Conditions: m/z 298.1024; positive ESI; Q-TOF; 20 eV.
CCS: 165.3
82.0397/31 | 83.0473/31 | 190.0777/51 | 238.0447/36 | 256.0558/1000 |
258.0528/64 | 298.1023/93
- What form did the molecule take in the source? [M+H]+
- What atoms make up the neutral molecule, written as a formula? C13H16FN3O2S
- Annotate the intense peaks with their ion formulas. 256.0558 C10H11FN3O2S+, 238.0447 C10H9FN3OS+, 82.0397 C3H4N3+
- Neutral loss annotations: C3H6 (propene) to 256.0558
- Output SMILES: Cc1ccc(F)c(S(=O)(=O)Nc2ccnn2C(C)C)c1
